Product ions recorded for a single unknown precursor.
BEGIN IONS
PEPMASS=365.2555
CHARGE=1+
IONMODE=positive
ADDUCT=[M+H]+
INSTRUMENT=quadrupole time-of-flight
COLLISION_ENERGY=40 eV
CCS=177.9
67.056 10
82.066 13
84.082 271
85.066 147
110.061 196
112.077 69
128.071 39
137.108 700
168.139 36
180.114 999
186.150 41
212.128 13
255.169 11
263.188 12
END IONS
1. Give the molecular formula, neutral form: C19H32N4O3
2. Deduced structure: Cc1nn(C)c(C)c1CCNC(=O)N1CCC(OCC2CCCO2)CC1
